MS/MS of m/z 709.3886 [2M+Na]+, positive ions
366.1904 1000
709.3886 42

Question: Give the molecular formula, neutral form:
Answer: C18H25N5O2
Question: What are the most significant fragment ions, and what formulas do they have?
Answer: 366.1904 C18H25N5NaO2+
Question: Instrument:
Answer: Bruker timsTOF Pro 2
Question: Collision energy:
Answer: 20 eV
Question: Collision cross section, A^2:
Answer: 256.0
